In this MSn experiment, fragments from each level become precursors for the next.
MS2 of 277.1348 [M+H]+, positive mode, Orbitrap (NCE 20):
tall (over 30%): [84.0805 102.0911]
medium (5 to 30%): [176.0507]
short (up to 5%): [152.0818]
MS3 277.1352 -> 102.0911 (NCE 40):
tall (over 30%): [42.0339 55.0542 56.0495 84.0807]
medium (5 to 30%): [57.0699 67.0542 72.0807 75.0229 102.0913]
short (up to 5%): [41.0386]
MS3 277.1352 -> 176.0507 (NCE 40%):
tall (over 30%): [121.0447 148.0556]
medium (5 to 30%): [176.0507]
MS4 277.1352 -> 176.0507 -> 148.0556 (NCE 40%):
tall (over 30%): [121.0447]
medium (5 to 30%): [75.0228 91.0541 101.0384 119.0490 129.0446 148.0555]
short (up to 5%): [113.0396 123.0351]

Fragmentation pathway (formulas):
C15H18FN2O2+ -(C10H6FNO)-> C5H12NO+
C15H18FN2O2+ -(C5H11NO)-> C10H7FNO+ -(CO)-> C9H7FN+
1. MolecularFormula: C15H17FN2O2
2. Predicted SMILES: N(C(=O)c1cc2c(C)cc(F)cc2[nH]1)C1(CCO)CC1
